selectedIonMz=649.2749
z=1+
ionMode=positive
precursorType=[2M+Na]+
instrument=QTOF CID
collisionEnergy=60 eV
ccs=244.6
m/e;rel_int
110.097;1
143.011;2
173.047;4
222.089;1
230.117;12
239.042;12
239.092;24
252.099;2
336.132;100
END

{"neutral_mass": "313.1426", "precursor_ion": "C34H38N6NaO6+", "fragments": "336.132 C17H19N3NaO3+, 239.042 C11H8N2NaO3+, 230.117 C14H16NO2+", "formula": "C17H19N3O3", "rdbe": "10", "groups": "amide, benzene ring, piperidine, pyrrolidine", "smiles": "Cc1nc(COc2ccccc2C(=O)N2CC3CCC2C3)no1"}
